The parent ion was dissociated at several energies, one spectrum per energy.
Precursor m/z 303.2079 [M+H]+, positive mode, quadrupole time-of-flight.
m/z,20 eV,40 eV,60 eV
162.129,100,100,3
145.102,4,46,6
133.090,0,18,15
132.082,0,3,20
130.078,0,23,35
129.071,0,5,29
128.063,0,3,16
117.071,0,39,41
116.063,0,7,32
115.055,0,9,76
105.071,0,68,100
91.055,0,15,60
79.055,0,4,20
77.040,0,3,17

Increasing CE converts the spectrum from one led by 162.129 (C11H16N+) to one led by 105.071 (C8H9+).
Fragments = 162.129 C11H16N+, 145.102 C11H13+, 133.090 C9H11N+, 132.082 C9H10N+, 130.078 C10H10+, 129.071 C10H9+, 128.063 C10H8+, 117.071 C9H9+
Formula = C18H26N2O2
Smiles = Cc1ccccc1C1(CNC(=O)NC2CCC(O)CC2)CC1
Name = 1-(4-hydroxycyclohexyl)-3-{[1-(2-methylphenyl)cyclopropyl]methyl}urea
